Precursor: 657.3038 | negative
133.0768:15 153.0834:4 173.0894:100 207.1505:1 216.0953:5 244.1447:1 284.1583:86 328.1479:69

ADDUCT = [2M-H]-
FORMULA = C15H21F2N3O3
PRECURSOR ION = C30H41F4N6O6-
SMILES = CC(C)Cn1cc(C(F)F)c(C(=O)N2CCCC(C(=O)O)C2)n1
INSTRUMENT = Bruker timsTOF Pro 2
COLLISION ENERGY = 60 eV
CCS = 258.7
